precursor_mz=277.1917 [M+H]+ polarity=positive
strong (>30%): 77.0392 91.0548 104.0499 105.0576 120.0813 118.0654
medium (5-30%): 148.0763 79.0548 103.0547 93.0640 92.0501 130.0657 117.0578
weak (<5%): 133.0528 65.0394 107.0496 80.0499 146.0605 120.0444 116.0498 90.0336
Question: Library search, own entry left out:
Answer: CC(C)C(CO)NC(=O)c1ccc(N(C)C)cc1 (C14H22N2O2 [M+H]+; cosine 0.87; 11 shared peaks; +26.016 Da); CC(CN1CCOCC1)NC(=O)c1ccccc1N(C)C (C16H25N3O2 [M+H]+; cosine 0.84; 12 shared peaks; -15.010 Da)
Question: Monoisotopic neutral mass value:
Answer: 276.1838
Question: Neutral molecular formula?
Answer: C16H24N2O2
Question: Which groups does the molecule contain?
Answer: amide, aniline nitrogen, benzene ring
Question: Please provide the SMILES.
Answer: CC(C)OC1CC(NC(=O)c2ccccc2N(C)C)C1
Question: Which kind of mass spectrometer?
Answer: Bruker timsTOF Pro 2
Question: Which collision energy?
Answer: 60 eV
Question: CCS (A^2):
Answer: 171.2
